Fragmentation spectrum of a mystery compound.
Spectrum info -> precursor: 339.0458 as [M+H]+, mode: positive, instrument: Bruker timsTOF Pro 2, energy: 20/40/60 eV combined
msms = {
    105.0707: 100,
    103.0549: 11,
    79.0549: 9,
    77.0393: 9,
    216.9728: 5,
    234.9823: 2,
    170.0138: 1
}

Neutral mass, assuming [M+H]+: 339.0458 - 1.0073 = 338.0385 Da.
Taking C16H15ClO4S from the 124 candidates at 10 ppm (+1.7 ppm error, RDBE 9).
So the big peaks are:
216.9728 C8H6ClO3S+, loss of C8H10O
105.0707 C8H9+, loss of C8H7ClO4S
103.0549 C8H7+, loss of C8H9ClO4S
79.0549 C6H7+, loss of C10H9ClO4S
77.0393 C6H5+, loss of C10H11ClO4S; phenyl
Fragment-to-structure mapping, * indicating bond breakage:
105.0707 *CCc1ccccc1
103.0549 *CCc1ccccc1
79.0549 *c1ccccc1
77.0393 *c1ccccc1
Taken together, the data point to c1(S(=O)(=O)CCc2ccccc2)cc2c(cc1Cl)OCCO2 (C16H15ClO4S).
